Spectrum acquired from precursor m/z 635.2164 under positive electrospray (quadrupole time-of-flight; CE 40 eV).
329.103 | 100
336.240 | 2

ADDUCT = [2M+Na]+
FORMULA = C14H15FN4O3
